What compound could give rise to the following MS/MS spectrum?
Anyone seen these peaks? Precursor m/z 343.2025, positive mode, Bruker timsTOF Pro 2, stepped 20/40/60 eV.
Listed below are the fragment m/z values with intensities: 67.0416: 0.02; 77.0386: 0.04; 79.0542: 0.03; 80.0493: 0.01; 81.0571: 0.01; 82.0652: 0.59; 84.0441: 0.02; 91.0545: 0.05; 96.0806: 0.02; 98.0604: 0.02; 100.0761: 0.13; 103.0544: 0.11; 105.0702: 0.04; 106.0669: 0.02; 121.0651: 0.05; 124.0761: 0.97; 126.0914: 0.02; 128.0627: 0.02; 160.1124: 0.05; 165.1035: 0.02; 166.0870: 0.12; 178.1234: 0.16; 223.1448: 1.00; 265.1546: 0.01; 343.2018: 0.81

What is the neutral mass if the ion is [M+H]+? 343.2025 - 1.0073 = 342.1952 Da.
39 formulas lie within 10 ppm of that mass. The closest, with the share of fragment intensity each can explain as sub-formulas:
C17H27FN2O4 -0.8 ppm, 98%
C20H26N2O3 +2.6 ppm, 97%
C14H27N6O2P +5.6 ppm, 98%
C13H23FN8O2 +7.1 ppm, 99%
Parsimony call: C20H26N2O3 (+2.6 ppm, RDBE 9) beats C13H23FN8O2, which covers the fragments equally but needs more heteroatom kinds.
Top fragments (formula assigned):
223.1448 C12H19N2O2+, loss of C8H8O
178.1234 C11H16NO+, loss of C9H11NO2
166.0870 C9H12NO2+, loss of C11H15NO
160.1124 C11H14N+, loss of C9H13NO3
124.0761 C7H10NO+, loss of C13H17NO2
103.0544 C8H7+, loss of C12H20N2O3
100.0761 C5H10NO+, loss of C15H17NO2; methylene-morpholinium
91.0545 C7H7+, loss of C13H20N2O3; benzyl/tropylium
82.0652 C5H8N+, loss of C15H19NO3
Putative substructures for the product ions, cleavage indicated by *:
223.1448 *C(C)CN(*)C(=O)CC(C)c1c(C)noc1C
178.1234 *N1CC(C)OCC1c1ccccc1
166.0870 *C(=O)CC(C)c1c(C)noc1C
124.0761 *C(C)c1c(C)noc1C
Candidate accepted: C1(c2ccccc2)COC(C)CN1C(=O)CC(C)c1c(C)noc1C, C20H26N2O3.
